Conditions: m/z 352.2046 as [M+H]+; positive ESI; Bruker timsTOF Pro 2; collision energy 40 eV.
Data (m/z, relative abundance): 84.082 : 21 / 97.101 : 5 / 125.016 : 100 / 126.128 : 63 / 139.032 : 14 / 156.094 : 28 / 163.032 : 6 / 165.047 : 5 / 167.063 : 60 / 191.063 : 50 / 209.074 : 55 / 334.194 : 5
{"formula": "C20H30ClNO2", "smiles": "CCCC1(O)CCN(C(=O)CC(C)(C)Cc2ccc(Cl)cc2)CC1"}
